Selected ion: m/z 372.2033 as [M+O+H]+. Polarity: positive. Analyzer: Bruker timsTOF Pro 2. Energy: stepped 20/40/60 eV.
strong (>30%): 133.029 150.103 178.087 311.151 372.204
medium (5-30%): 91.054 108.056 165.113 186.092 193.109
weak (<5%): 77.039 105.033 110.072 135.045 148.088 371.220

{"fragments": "311.151 C17H19N4O2+; 165.113 C8H13N4+; 150.103 C8H12N3+; 108.056 C5H6N3+; 91.054 C7H7+", "formula": "C19H25N5O2", "groups": "amide, lactam, tertiary amine, benzene ring, pyrazole", "smiles": "CN(C)Cc1ccccc1C(=O)NC1CCCN(c2ccn(C)n2)C1=O"}
